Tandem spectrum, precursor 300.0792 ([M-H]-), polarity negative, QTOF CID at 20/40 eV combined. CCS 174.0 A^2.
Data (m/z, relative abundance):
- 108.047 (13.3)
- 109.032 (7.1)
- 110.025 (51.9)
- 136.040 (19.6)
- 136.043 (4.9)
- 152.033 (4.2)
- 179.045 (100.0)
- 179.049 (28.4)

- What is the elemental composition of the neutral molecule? C15H12FN3O3
- Enter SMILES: O=C(NC(C)c1nc(-c2cccc(F)c2)no1)c1ccoc1
